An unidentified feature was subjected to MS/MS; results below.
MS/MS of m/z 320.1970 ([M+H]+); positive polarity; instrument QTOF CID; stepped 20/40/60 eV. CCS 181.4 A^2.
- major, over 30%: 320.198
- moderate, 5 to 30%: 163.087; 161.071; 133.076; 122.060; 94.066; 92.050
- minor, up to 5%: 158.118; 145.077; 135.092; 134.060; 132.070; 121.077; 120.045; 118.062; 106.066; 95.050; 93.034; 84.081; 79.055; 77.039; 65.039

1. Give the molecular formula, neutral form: C17H25N3O3
2. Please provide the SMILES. COCC1CN(C(=O)c2cnc(C)nc2C2CC2)CC(C)(C)O1
